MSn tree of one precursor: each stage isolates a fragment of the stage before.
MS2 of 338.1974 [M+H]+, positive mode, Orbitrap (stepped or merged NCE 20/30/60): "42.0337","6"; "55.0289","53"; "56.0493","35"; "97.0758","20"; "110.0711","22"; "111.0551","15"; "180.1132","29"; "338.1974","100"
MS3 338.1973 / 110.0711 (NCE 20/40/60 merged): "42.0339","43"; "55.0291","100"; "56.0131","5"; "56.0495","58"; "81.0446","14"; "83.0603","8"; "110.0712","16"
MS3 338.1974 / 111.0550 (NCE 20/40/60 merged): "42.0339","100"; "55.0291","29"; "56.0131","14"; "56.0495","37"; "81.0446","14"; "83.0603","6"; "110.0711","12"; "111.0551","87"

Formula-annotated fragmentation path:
C19H24N5O+, minus C14H16N2O gives C5H8N3+
C19H24N5O+, minus C14H17N3 gives C5H7N2O+
Which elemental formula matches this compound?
C19H23N5O
Elucidated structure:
n1(C2CN(Cc3nc(C(C)C)no3)C2)c(C2CC2)nc2ccccc21
